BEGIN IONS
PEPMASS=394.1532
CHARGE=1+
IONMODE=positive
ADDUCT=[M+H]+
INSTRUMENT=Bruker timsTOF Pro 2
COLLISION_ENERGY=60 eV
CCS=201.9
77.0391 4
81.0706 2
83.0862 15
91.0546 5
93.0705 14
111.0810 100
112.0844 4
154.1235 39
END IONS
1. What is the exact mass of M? 393.1455
2. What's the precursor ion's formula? C19H25ClN3O4+
3. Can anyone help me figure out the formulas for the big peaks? 154.1235 C9H16NO+; 111.0810 C7H11O+; 83.0862 C6H11+
4. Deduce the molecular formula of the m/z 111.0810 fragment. C7H11O+
5. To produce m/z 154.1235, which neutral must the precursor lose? C10H9ClN2O3
6. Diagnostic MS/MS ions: 77.0391 = phenyl
7. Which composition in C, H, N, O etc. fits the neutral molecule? C19H24ClN3O4
8. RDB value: 9
9. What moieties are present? methoxy, tertiary amine, benzene ring, pyrrolidine, aryl chloride
10. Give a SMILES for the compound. COc1cc(-c2noc(CN3CCC4(CCCOC4)C3)n2)cc(Cl)c1OC
